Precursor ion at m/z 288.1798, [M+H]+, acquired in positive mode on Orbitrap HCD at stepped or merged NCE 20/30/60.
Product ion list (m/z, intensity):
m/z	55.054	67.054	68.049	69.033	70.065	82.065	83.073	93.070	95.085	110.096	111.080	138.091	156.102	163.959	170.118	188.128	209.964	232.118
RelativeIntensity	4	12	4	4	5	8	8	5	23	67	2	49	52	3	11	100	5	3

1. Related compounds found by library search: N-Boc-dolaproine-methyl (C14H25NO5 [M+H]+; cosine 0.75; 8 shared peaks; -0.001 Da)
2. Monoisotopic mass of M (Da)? 287.1733
3. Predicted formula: C14H25NO5
4. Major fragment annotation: 188.128 C9H18NO3+, 156.102 C8H14NO2+, 138.091 C8H12NO+, 110.096 C7H12N+, 95.085 C7H11+
5. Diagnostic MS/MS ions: 70.065 = pyrrolinium (proline/pyrrolidine immonium)
6. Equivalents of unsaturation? 3
7. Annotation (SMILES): CC(C)(C)OC(=O)N1CCCC1C(OC)C(C)C(=O)O
